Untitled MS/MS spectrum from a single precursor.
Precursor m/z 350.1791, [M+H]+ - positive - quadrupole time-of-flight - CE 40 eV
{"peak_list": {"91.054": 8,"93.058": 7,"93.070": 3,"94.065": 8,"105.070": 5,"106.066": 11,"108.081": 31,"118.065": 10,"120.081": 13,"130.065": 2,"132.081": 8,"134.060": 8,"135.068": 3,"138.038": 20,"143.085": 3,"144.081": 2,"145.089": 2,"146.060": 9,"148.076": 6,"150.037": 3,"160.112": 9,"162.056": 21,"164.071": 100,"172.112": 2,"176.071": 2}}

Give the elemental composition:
C19H27NO3S
Structure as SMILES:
O=C(COCC1CC1)Nc1cccc(CS(=O)C2CCCCC2)c1
State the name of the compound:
N-{3-[(cyclohexanesulfinyl)methyl]phenyl}-2-(cyclopropylmethoxy)acetamide
